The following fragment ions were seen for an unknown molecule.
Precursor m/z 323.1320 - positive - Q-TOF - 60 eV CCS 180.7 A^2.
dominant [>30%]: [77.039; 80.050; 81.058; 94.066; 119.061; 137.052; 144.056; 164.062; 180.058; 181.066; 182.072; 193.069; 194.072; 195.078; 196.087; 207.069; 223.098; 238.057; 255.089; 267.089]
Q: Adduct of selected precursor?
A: [M+H]+
Q: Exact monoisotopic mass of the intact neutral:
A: 322.1241
Q: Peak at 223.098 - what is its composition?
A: C13H11N4+
Q: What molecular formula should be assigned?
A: C15H16F2N4O2
Q: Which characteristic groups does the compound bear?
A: carboxylic acid; pyrazole; pyrimidine
Q: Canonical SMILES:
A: CC(C)c1nc(C=Cc2cn(C)nc2C(F)F)ncc1C(=O)O
